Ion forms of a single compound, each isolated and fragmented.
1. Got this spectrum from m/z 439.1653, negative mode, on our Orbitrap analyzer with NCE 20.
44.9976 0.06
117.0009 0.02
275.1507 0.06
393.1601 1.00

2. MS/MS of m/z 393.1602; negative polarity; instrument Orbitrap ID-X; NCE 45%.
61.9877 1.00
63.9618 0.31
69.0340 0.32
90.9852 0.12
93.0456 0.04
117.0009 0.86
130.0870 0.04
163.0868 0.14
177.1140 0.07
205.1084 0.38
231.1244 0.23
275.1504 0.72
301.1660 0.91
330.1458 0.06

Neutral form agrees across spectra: 394.1671 from 439.1653 as [M+HCOO]-, 394.1675 from 393.1602 as [M-H]-.
formula	C18H26N4O4S
fragments	from the [M+HCOO]- precursor, 393.1601 C18H25N4O4S-, 275.1507 C14H19N4O2-
smiles	CC(C)C(=O)Nc1cc(C(=O)N2CCN(C3CCS(=O)(=O)C3)CC2)ccn1
